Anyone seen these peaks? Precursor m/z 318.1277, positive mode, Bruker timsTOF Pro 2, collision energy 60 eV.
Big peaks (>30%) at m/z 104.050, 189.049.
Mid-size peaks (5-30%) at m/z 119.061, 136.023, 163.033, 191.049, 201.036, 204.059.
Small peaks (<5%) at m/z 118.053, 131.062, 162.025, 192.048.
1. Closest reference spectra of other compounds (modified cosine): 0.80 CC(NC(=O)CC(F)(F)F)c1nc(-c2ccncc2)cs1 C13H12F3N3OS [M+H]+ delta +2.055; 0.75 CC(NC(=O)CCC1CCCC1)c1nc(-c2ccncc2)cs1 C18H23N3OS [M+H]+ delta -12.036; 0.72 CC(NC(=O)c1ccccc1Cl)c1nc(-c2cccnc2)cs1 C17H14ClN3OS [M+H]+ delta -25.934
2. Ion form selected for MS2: [M+H]+
3. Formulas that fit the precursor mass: C16H19N3O2S (+2.0 ppm), C15H24ClNO2S (-3.8 ppm), C8H15F4N7O2 (-6.0 ppm), C9H19F3N5O2P (-7.6 ppm), C10H24ClN3O4S (+8.9 ppm); 48 CHNOPSFCl formulas within 10 ppm
4. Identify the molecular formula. C16H19N3O2S
5. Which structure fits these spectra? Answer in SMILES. C=CCOC(C)C(=O)NC(C)c1nc(-c2ccncc2)cs1
